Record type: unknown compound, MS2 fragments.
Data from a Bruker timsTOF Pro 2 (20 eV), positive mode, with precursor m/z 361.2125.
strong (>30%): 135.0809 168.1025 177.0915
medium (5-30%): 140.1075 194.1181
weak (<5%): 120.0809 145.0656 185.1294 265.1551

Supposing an [M+H]+ ion, M works out to 361.2125 - 1.0073 = 360.2052 Da.
Neutral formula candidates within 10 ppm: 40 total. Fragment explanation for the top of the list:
C20H28N2O4 +0.9 ppm, 100%
C14H29N6O3P +3.7 ppm, 100%
C16H24N8O2 +8.3 ppm, 99%
Rather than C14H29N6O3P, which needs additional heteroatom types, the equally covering C20H28N2O4 is selected (+0.9 ppm, RDBE 8).
My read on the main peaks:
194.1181 C11H16NO2+, loss of C9H13NO2
185.1294 C9H17N2O2+, loss of C11H12O2
177.0915 C11H13O2+, loss of C9H16N2O2
168.1025 C9H14NO2+, loss of C11H15NO2
145.0656 C10H9O+, loss of C10H20N2O3
140.1075 C8H14NO+, loss of C12H15NO3
135.0809 C9H11O+, loss of C11H18N2O3
120.0809 C8H10N+, loss of C12H19NO4
Candidate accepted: COC(=O)CC(NC(=O)C(C)NC(=O)C1CCCC1)c1ccc(C)cc1, C20H28N2O4.
